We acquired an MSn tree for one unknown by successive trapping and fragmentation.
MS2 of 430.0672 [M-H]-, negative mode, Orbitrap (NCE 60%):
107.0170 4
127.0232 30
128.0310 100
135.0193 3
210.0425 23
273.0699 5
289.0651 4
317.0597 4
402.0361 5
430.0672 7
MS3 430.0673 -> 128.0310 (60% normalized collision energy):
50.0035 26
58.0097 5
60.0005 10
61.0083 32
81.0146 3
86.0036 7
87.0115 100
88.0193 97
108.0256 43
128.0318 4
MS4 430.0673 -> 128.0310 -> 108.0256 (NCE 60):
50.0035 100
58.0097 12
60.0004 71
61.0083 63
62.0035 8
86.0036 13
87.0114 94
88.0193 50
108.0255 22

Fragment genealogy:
C20H14F2N3O4S- -(C14H10N2O4S)-> C6H4F2N- -(FH)-> C6H3FN-
formula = C20H15F2N3O4S
smiles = c1cc(F)cc(NS(=O)(=O)c2ccc3c(c2)C(=O)N(CC)c2ncccc2O3)c1F
name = N-(2,5-difluorophenyl)-11-ethyl-10-oxo-10,11-dihydropyrido[3,2-b][1,4]benzoxazepine-8-sulfonamide
